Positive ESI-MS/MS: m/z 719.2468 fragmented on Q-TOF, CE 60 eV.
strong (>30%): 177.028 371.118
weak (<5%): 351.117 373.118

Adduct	[2M+Na]+
Formula	C18H18F2N2O3
